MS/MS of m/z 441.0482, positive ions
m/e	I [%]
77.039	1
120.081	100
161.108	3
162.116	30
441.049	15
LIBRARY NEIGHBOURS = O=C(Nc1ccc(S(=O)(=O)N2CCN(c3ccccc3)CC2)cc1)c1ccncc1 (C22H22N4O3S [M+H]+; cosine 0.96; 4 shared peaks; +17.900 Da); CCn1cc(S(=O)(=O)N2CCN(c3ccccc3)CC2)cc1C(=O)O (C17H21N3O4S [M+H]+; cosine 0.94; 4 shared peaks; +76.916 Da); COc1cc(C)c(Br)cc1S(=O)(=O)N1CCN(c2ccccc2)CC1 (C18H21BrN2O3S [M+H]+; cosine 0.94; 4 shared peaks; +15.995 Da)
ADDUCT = [M+H]+
FORMULA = C18H21BrN2O4S
FRAGMENTS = 162.116 C10H14N2+, 161.108 C10H13N2+, 120.081 C8H10N+
RDBE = 9
GROUPS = methoxy, aniline nitrogen, sulfonamide, benzene ring, piperazine, aryl bromide
SMILES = COc1cc(S(=O)(=O)N2CCN(c3ccccc3)CC2)c(OC)cc1Br
NAME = 1-(4-bromo-2,5-dimethoxybenzenesulfonyl)-4-phenylpiperazine
INSTRUMENT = Bruker timsTOF Pro 2
COLLISION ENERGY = 20/40/60 eV combined
CCS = 194.3
